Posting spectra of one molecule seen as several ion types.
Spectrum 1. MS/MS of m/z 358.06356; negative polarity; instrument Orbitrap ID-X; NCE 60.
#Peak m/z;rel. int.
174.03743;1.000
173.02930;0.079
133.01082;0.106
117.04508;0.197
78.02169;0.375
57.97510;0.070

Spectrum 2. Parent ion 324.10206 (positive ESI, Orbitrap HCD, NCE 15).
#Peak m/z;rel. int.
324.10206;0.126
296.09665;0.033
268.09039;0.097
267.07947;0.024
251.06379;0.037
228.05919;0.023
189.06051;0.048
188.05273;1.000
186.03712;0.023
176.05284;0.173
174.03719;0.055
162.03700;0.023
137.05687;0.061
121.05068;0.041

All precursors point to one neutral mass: 323.0942 from 358.06356 as [M+Cl]-; 323.0948 from 324.10206 as [M+H]+.
Proposed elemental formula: C15H13N7S
What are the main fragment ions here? from the [M+Cl]- precursor, 174.03743 C10H8NS-, 173.02930 C10H7NS-
Tentative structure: c1ccc(-c2csc(CCNc3ccc4nnnn4n3)n2)cc1
